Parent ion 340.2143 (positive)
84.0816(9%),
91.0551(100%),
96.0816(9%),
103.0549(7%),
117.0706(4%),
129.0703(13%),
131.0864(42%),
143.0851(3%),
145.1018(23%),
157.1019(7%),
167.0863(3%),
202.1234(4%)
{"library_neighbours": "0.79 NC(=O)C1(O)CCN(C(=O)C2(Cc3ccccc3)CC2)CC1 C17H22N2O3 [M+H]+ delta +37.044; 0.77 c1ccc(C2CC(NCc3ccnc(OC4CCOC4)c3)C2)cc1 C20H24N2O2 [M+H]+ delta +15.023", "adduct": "[M+H]+", "candidate_formulas": "C16H26FN5O2 (-0.1 ppm), C16H34FNOS2 (+1.3 ppm), C19H25N5O (+3.3 ppm); 20 CHNOPSFCl formulas within 10 ppm", "formula": "C19H25N5O", "precursor_ion": "C19H26N5O+", "fragments": "145.1018 C11H13+; 131.0864 C10H11+; 129.0703 C10H9+; 96.0816 C6H10N+; 91.0551 C7H7+", "groups": "amide; benzene ring", "smiles": "O=C(Cn1nnnc1C1CCCC1)NCC1(c2ccccc2)CCC1", "instrument": "Bruker timsTOF Pro 2", "collision_energy": "40 eV", "ccs": "182.8"}
